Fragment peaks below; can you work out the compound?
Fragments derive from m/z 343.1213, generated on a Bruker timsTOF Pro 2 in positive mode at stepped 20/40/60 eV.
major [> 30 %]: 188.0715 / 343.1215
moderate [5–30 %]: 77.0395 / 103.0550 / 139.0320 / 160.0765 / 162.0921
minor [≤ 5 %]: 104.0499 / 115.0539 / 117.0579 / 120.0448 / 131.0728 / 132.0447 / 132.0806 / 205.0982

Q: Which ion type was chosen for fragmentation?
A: [M+H]+
Q: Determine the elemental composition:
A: C19H19ClN2O2
Q: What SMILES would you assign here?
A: O=C(NCCc1cccc(Cl)c1)c1ccc(N2CCCC2=O)cc1
Q: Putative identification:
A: N-[2-(3-chlorophenyl)ethyl]-4-(2-oxopyrrolidin-1-yl)benzamide
